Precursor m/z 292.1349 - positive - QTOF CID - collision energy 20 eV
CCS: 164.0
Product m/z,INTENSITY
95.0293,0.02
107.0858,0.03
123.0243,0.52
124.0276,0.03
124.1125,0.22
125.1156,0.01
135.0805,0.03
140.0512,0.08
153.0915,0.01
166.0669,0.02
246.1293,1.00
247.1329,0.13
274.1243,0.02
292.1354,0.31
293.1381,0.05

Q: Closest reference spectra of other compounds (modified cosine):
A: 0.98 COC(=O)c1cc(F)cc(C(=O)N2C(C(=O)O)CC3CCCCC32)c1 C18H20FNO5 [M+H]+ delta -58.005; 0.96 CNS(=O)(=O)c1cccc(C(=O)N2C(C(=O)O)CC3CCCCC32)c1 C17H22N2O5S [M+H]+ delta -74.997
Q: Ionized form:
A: [M+H]+
Q: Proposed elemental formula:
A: C16H18FNO3
Q: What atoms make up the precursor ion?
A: C16H19FNO3+
Q: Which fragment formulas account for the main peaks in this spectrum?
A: 246.1293 C15H17FNO+, 124.1125 C8H14N+, 123.0243 C7H4FO+
Q: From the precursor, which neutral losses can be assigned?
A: CH2O2 (formic acid (or H2O + CO)) to 246.1293
Q: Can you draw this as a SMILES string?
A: O=C(O)C1CC2CCCCC2N1C(=O)c1cccc(F)c1
